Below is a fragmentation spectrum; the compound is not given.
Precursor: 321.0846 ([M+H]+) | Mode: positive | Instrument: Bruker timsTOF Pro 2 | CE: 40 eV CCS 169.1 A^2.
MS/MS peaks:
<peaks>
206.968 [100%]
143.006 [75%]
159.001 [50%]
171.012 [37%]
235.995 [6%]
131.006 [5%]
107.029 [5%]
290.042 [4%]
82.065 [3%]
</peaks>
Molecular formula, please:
C13H18ClFN2O2S
Best-matching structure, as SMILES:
O=S(=O)(c1cc(C)c(F)cc1Cl)N1CCC(NC)CC1
